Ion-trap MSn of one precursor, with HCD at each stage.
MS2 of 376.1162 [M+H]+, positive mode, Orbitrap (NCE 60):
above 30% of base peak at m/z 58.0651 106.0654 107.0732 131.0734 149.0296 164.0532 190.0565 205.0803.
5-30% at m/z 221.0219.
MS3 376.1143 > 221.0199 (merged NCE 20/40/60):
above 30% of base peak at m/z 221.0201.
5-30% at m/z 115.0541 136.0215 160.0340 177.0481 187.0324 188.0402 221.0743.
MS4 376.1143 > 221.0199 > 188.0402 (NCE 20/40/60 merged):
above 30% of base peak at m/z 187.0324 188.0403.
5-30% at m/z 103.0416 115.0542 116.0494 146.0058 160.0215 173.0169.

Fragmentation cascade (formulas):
C18H22N3O2S2+ -(C8H13NO2)-> C10H9N2S2+ -(HS)-> C10H8N2S+
1. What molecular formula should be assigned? C18H21N3O2S2
2. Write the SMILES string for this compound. O=S(=O)(Nc1cccc(C)c1)c1c(C)sc(C)c1-c1n[nH]c(C)c1C
3. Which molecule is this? 4-(3,4-DIMETHYL-1H-PYRAZOL-5-YL)-2,5-DIMETHYL-N-(3-METHYLPHENYL)THIOPHENE-3-SULFONAMIDE
